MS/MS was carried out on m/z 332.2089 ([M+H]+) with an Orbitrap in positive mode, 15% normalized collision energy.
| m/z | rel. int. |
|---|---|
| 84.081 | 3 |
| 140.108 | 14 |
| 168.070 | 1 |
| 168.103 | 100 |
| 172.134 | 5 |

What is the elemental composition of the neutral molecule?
C17H25N5O2
Precursor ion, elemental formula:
C17H26N5O2+
List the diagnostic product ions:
84.081 = tetrahydropyridinium (piperidine type)
Give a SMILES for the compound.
c1(N2CCN(C(=O)C3CCCCN3C(=O)CC)CC2)ncccn1
